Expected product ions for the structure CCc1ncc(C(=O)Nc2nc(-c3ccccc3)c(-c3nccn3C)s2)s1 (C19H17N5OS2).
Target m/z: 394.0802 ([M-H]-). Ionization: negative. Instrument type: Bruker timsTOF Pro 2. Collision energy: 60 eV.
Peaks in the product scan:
# STRONG
112.023
# MEDIUM
150.039	180.018	180.022
# WEAK
167.059	167.062	254.068
